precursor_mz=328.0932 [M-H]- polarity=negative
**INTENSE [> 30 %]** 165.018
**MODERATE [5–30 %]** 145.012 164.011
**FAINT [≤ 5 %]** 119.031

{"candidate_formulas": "C9H18ClF2N7S (+1.1 ppm), C17H16FN3OS (+2.0 ppm), C16H18ClF2NO2 (+3.2 ppm), C17H19N3S2 (-4.7 ppm); 59 CHNOPSFCl formulas within 10 ppm", "formula": "C17H16FN3OS", "groups": "amide, benzene ring, thiophene, imidazole, aryl fluoride", "smiles": "Cc1c(C(=O)NC2CCc3nccn3C2)sc2cccc(F)c12", "instrument": "Bruker timsTOF Pro 2", "collision_energy": "40 eV", "ccs": "178.9"}
